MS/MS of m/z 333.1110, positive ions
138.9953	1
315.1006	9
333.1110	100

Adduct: [M+H]+
Formula: C16H17ClN4O2
Fragments: 315.1006 C16H16ClN4O+
Smiles: O=C(NCc1nccc(N2CCOCC2)n1)c1ccccc1Cl
Instrument: Orbitrap ID-X
Collision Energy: 20% (normalized)
